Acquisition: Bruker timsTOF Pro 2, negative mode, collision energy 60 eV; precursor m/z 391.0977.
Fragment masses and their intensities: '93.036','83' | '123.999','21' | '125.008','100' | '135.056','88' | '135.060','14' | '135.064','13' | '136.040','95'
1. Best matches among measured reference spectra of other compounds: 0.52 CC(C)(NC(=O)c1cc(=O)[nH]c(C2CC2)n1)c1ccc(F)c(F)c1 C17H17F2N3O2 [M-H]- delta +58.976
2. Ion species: [M+HCOO]-
3. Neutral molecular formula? C17H18N2O4S
4. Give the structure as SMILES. NC(=O)c1cccc(OCC(=O)NCCS(=O)c2ccccc2)c1
